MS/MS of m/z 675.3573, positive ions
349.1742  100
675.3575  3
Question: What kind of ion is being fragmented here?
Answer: [2M+Na]+
Question: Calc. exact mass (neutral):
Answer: 326.1842
Question: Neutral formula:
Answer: C16H26N2O5
Question: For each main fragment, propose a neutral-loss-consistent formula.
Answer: 349.1742 C16H26N2NaO5+
Question: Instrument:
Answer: Bruker timsTOF Pro 2
Question: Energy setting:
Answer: 20 eV
Question: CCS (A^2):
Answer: 238.9
